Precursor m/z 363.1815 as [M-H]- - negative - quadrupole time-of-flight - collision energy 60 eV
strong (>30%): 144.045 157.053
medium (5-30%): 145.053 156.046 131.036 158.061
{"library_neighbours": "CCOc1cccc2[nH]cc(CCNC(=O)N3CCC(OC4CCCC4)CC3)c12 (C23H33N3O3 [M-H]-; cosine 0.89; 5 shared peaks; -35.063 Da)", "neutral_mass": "364.1899", "candidate_formulas": "C13H28N6O4S (-1.4 ppm), C21H24N4O2 (-3.2 ppm), C15H28F4O5 (+4.1 ppm); 48 CHNOPSFCl formulas within 10 ppm", "formula": "C21H24N4O2", "fragments": "158.061 C10H8NO-, 156.046 C10H6NO-, 144.045 C9H6NO-", "smiles": "COc1cccc2[nH]cc(CCNC(=O)c3ccc(NCC4CC4)nc3)c12"}
